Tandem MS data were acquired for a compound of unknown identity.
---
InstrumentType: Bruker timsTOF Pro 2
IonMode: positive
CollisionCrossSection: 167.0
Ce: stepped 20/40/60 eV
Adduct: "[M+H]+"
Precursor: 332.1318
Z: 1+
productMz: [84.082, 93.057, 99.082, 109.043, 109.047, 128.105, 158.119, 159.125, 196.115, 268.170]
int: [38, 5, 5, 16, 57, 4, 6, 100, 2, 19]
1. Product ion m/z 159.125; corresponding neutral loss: C7H6FO2S
2. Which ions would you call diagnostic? 109.043 = fluorobenzyl
3. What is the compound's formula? C15H22FNO4S
4. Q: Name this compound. 4-[(2-fluorophenyl)methanesulfonyl]-6-(methoxymethyl)-2,2-dimethylmorpholine
5. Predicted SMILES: COCC1CN(S(=O)(=O)Cc2ccccc2F)CC(C)(C)O1
